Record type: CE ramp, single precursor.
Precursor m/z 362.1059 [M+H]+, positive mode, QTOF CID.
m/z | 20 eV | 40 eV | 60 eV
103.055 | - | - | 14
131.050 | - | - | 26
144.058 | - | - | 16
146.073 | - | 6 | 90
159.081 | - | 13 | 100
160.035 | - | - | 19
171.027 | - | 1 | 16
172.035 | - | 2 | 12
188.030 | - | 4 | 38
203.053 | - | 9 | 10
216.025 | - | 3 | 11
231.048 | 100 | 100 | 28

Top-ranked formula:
C18H19NO5S
Annotation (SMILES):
C1COCC(C(=O)O)N1C(=O)c1cc(-c2ccc(OC)cc2)c(C)s1
